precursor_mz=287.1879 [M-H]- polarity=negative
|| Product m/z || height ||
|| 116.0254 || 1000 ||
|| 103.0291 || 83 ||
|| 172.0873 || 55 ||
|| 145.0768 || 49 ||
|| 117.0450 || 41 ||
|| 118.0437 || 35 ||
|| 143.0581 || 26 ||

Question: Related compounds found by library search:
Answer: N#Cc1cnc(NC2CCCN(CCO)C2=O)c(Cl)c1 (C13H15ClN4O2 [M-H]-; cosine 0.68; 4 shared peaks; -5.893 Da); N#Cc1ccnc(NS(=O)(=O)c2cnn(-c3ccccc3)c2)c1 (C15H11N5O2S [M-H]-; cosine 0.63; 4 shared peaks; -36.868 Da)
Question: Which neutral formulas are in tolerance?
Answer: C16H24N4O (+0.6 ppm), C13H25FN4O2 (-3.4 ppm), C16H29FOS (+9.9 ppm); 9 CHNOPSFCl formulas within 10 ppm
Question: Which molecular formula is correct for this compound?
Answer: C16H24N4O
Question: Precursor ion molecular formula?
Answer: C16H23N4O-
Question: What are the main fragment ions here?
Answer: 172.0873 C10H10N3-; 145.0768 C9H9N2-; 117.0450 C7H5N2-; 116.0254 C6H2N3-; 103.0291 C6H3N2-
Question: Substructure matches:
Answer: tertiary amine, nitrile, pyridine, morpholine
Question: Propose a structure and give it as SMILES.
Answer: CC1CN(C(C)(C)CNc2ccc(C#N)cn2)CC(C)O1
Question: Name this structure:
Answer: 6-{[2-(2,6-dimethylmorpholin-4-yl)-2-methylpropyl]amino}pyridine-3-carbonitrile
Question: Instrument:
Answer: Bruker timsTOF Pro 2
Question: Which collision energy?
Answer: 60 eV
Question: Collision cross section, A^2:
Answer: 177.6
